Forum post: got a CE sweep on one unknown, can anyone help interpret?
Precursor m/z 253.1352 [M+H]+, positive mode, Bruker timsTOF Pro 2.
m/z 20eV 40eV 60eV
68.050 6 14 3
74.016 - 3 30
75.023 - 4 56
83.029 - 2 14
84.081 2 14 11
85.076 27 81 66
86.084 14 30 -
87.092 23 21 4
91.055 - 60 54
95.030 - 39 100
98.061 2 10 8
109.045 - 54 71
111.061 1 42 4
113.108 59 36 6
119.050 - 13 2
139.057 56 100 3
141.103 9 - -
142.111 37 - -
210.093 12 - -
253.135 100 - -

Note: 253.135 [C13H18FN2O2+] is the top peak at low CE, replaced by 95.030 [C6H4F+] once the energy is high.
Question: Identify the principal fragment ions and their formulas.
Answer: 210.093 C11H13FNO2+; 142.111 C7H14N2O+; 139.057 C8H8FO+; 113.108 C6H13N2+; 111.061 C7H8F+; 109.045 C7H6F+; 95.030 C6H4F+; 87.092 C4H11N2+
Question: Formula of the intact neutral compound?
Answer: C13H17FN2O2
Question: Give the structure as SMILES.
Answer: N1(C(=O)C(C)Oc2ccccc2F)CCNCC1
